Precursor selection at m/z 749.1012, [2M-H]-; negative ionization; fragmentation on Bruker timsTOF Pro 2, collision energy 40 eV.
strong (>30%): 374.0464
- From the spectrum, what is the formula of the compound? C15H18ClNO6S
